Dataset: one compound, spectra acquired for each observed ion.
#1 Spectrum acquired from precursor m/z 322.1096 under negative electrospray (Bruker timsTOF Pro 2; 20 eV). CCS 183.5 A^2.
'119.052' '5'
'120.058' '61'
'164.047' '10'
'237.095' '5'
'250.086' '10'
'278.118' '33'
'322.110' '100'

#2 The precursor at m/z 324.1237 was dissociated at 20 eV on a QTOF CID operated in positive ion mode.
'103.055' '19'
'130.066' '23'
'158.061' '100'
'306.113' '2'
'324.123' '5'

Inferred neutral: 323.1169 from 322.1096 as [M-H]-, 323.1164 from 324.1237 as [M+H]+
1. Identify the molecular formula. C19H17NO4
2. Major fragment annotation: from the [M-H]- precursor, 278.118 C18H16NO2-, 250.086 C16H12NO2-, 164.047 C9H8O3-, 120.058 C8H8O-, 119.052 C8H7O-
3. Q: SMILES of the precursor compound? O=C(O)CCc1ccc(OCc2coc(-c3ccccc3)n2)cc1
4. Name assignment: 3-{4-[(2-phenyl-1,3-oxazol-4-yl)methoxy]phenyl}propanoic acid
